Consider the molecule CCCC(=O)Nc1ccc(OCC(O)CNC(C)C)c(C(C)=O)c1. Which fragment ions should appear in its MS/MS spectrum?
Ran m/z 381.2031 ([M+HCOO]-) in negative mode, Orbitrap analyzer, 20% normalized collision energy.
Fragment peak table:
strong (>30%): 335.196
medium (5-30%): 219.089 44.998
